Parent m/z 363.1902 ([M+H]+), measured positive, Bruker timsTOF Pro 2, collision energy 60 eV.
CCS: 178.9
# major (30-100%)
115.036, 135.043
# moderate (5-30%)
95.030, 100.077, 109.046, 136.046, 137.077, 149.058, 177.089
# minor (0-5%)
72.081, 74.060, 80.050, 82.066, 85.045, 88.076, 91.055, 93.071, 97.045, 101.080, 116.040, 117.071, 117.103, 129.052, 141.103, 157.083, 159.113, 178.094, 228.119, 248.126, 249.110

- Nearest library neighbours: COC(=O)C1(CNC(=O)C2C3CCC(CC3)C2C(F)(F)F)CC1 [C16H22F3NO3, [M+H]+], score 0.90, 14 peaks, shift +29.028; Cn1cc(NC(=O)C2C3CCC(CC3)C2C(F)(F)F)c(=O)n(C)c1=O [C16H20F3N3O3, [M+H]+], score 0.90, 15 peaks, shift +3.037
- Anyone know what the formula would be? C17H25F3N2O3
- Which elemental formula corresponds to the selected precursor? C17H26F3N2O3+
- Unsaturation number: 5
- Functional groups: amide; morpholine; trifluoromethyl
- Suggested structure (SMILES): CC(=O)NCC1CN(C(=O)C2C3CCC(CC3)C2C(F)(F)F)CCO1
- Putative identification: rac-N-({4-[(2R,3R)-3-(trifluoromethyl)bicyclo[2.2.2]octane-2-carbonyl]morpholin-2-yl}methyl)acetamide
